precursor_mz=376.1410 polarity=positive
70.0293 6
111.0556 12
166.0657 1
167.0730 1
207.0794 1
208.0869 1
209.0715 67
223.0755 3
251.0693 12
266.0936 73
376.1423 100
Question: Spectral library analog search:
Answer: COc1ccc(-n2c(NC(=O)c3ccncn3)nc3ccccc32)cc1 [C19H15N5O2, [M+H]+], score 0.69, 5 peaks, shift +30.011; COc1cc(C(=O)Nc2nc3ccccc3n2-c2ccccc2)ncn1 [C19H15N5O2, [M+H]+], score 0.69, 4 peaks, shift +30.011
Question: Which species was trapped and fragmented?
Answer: [M+H]+
Question: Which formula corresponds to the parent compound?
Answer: C20H17N5O3
Question: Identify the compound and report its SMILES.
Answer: COc1cc(C(=O)Nc2nc3ccccc3n2-c2ccccc2OC)ncn1
Question: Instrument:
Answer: Bruker timsTOF Pro 2
Question: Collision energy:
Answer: stepped 20/40/60 eV
Question: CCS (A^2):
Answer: 186.6
